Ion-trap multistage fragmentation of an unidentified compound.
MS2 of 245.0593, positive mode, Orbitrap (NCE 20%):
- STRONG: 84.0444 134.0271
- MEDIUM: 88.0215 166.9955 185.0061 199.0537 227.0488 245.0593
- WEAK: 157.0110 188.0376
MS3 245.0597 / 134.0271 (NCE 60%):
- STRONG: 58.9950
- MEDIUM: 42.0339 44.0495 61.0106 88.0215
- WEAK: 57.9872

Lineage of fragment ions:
C9H13N2O4S+, minus C5H5NO2 gives C4H8NO2S+
- which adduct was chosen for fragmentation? [M+H]+
- What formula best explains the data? C9H12N2O4S
- Molecule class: Amino acids, peptides, and analogues
- Can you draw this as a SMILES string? O=C1CCC(C(=O)N2CSCC2C(=O)O)N1
- Name: Pidotimod
